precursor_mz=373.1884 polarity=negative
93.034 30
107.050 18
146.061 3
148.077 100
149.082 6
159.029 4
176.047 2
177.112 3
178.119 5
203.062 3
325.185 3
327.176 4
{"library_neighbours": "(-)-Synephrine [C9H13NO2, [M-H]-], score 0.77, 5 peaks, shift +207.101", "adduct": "[M+HCOO]-", "formula": "C18H24N4O2", "fragments": "148.077 C9H10NO-, 107.050 C7H7O-, 93.034 C6H5O-", "rdbe": "9", "smiles": "c1(C)nn(C)c(C)c1CCNC(=O)NC1c2ccccc2OC1C", "instrument": "Bruker timsTOF Pro 2", "collision_energy": "40 eV", "ccs": "200.7"}
